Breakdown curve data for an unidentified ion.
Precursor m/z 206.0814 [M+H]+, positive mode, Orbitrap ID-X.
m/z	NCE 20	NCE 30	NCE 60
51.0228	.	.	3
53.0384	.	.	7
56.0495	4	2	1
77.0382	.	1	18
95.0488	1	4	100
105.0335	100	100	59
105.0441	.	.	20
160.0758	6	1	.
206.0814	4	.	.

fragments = 105.0335 C7H5O+; 77.0382 C6H5+
formula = C11H11NO3
smiles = O=C(O)C1CCN1C(=O)c1ccccc1
